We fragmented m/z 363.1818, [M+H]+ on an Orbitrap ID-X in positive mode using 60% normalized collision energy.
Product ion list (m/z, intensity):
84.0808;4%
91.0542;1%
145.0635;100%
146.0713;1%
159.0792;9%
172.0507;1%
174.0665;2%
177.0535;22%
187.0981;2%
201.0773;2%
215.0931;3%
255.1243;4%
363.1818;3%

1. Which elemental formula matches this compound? C21H22N4O2
2. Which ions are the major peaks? 255.1243 C14H15N4O+; 215.0931 C11H11N4O+; 145.0635 C8H7N3+; 84.0808 C5H10N+
3. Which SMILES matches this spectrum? c1cc(-n2cnnc2)ccc1C(=O)N1CCC(C(O)c2ccccc2)CC1
